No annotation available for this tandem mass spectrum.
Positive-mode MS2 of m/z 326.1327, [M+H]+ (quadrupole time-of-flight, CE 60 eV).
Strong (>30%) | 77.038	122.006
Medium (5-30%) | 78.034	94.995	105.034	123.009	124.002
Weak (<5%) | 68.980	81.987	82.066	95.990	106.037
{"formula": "C18H19N3OS", "name": "N-{1-[(4-cyanothiophen-2-yl)methyl]piperidin-4-yl}benzamide", "smiles": "N#Cc1csc(CN2CCC(NC(=O)c3ccccc3)CC2)c1"}
